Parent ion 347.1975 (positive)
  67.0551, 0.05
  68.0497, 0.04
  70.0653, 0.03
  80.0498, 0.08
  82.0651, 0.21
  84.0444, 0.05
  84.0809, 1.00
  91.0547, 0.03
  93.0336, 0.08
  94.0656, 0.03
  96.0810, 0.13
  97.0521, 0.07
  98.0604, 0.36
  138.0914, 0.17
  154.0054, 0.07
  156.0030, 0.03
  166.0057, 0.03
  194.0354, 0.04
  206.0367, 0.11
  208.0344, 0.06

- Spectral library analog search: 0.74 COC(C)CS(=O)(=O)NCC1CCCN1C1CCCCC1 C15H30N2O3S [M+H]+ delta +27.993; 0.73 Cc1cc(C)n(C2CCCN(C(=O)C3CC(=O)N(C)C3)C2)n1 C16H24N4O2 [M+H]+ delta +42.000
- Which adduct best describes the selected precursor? [M+H]+
- Possible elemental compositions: C19H26N2O4 (+2.8 ppm), C17H31FN2S2 (-3.0 ppm), C10H25F3N8S (+7.9 ppm), C16H28ClFN4O (-9.7 ppm); 39 CHNOPSFCl formulas within 10 ppm
- Deduce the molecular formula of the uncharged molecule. C19H26N2O4
- Determine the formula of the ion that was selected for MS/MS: C19H27N2O4+
- Functional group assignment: amide, lactam, benzene ring, piperidine
- SMILES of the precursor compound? CCOc1ccccc1OC1CCN(C(=O)C2CC(=O)N(C)C2)CC1
- Instrument: Bruker timsTOF Pro 2
- CE: 60 eV
- CCS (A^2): 174.4
